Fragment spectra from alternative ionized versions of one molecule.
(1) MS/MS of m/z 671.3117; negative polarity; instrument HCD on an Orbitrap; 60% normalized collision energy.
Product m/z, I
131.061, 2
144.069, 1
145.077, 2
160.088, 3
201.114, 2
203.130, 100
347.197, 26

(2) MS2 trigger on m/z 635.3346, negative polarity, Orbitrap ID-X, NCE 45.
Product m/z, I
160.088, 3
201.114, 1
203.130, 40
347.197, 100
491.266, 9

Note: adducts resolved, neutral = 636.3423 from 671.3117 as [M+Cl]-; 636.3419 from 635.3346 as [M-H]-.
formula: C38H40N10
fragments: from the [M-H]- precursor, 491.266 C29H31N8-, 347.197 C20H23N6-
smiles: Cc1ccc2nc(CN(CCN(Cc3nc4ccc(C)cc4[nH]3)Cc3nc4ccc(C)cc4[nH]3)Cc3nc4ccc(C)cc4[nH]3)[nH]c2c1
